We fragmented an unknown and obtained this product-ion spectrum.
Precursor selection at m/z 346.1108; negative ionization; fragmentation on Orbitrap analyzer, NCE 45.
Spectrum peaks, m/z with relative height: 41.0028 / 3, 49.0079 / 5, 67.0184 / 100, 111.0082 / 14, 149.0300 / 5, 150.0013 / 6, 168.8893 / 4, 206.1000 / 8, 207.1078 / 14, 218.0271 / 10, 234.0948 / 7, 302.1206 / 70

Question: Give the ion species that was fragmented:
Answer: [M-H]-
Question: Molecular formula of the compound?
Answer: C18H21NO4S
Question: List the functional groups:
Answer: carboxylic acid, amide, furan, thiophene
Question: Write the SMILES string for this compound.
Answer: C1Cc2c(sc(NC(=O)c3ccco3)c2C(=O)O)CC1C(C)(C)C
Question: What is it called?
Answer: CaCCinh-A01
